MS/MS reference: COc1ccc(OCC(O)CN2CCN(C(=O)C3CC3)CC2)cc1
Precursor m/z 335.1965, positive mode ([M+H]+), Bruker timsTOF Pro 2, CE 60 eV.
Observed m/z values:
99.092 (100), 69.034 (47), 70.065 (40), 77.039 (38), 127.123 (26), 82.065 (25), 84.068 (25), 107.050 (24)
CCS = 186.9
